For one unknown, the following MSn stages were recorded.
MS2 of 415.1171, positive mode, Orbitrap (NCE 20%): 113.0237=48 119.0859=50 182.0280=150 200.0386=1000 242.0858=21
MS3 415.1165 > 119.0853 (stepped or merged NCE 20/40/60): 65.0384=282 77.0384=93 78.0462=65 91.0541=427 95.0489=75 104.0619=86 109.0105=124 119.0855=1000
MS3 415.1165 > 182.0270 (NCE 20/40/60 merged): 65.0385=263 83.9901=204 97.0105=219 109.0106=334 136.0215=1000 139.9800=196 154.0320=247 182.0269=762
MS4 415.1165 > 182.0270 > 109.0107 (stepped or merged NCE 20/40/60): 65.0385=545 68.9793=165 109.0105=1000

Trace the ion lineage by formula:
C17H23N2O8S+ -(C9H15NO6)-> C8H8NO2S+ -(C2H3NO2)-> C6H5S+
{"adduct": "[M+NH4]+", "formula": "C17H19NO8S", "smiles": "Cc1oc(=O)oc1COC(=O)C1=C(C2CCCO2)SC2C(C(C)O)C(=O)N12", "name": "Faropenem daloxate"}
